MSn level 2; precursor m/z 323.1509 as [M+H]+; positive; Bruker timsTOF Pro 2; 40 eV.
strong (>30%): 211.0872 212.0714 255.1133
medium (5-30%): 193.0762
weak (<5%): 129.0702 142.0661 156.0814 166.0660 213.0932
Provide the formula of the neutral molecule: C18H18N4O2. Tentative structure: Cc1cccc(-c2ccc(C(=O)NCCn3ccnc3)c(=O)[nH]2)c1.
